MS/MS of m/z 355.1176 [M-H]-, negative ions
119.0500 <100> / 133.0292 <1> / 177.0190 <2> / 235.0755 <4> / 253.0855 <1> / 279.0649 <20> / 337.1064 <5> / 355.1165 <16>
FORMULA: C20H20O6
FRAGMENTS: 337.1064 C20H17O5-; 279.0649 C17H11O4-; 235.0755 C16H11O2-; 119.0500 C8H7O-
NEUTRAL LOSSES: H2O (water) to 337.1064
CLASS: Flavonoids / Flavans
SMILES: CC(C)(O)C1Oc2cc3c(cc2C1O)C(=O)CC(c1ccc(O)cc1)O3
INSTRUMENT: Orbitrap ID-X
COLLISION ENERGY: 30% (normalized)
